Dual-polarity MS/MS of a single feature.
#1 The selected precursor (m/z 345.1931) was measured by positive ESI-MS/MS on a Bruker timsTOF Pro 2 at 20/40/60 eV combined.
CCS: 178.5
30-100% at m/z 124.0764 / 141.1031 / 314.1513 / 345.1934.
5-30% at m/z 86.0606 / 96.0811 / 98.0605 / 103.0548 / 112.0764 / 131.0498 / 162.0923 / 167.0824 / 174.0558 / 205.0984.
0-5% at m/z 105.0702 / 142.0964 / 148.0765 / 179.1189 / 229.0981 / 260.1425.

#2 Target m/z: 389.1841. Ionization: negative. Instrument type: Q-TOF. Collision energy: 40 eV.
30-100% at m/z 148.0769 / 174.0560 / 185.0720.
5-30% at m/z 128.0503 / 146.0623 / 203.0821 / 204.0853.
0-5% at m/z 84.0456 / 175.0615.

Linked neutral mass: 344.1858 from 345.1931 as [M+H]+; 344.1859 from 389.1841 as [M+HCOO]-
Q: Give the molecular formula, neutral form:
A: C18H24N4O3
Q: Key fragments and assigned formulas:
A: from the [M+H]+ precursor, 314.1513 C17H20N3O3+, 205.0984 C11H13N2O2+, 167.0824 C8H11N2O2+, 141.1031 C7H13N2O+, 124.0764 C7H10NO+
Q: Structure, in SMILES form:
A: CNC(=O)c1cccc(CCNC(=O)N2CC(N3CCCC3=O)C2)c1
